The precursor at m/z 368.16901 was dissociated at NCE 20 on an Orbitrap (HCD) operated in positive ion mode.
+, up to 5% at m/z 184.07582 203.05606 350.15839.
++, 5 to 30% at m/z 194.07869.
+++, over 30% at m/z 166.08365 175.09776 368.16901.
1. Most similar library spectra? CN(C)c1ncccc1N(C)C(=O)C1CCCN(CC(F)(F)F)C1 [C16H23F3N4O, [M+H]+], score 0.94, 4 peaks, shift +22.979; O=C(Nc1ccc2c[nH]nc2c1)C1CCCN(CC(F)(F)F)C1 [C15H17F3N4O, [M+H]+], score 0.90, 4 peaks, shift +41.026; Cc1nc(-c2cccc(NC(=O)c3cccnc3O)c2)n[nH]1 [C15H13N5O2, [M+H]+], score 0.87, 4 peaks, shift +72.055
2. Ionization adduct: [M+H]+
3. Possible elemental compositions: C13H25F4NO6 (-0.2 ppm), C17H20F3N5O (-0.7 ppm), C13H26ClN5O5 (-1.4 ppm), C19H24ClF2N3 (-2.6 ppm); 27 CHNOPSFCl formulas within 5 ppm
4. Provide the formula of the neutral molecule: C17H20F3N5O
5. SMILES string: Cn1cnc(-c2cccc(NC(=O)C3CCCN(CC(F)(F)F)C3)c2)n1
